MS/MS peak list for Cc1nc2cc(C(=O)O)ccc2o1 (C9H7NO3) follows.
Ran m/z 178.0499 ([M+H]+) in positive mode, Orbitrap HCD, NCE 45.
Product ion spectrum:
abundant (above 30% of base peak): 65.0383; 86.0032; 132.0442 [C8H6NO+]; 178.0499 [C9H8NO3+]. less abundant (5-30%): 81.0332; 109.0281; 111.0437; 134.0598 [C8H8NO+]; 150.0547 [C8H8NO2+].
